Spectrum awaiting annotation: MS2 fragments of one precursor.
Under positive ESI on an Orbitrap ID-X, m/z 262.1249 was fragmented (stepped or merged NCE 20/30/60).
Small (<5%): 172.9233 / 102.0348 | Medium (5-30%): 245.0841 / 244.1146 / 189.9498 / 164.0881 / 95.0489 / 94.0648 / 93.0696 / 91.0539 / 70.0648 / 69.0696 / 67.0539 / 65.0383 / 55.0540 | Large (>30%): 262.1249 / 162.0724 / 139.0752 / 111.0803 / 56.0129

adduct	[M+H]+
neutral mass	261.1176
formula	C12H17F2NO3
smiles	CC1(C)OCC2CC21C(=O)N1CC(OC(F)F)C1
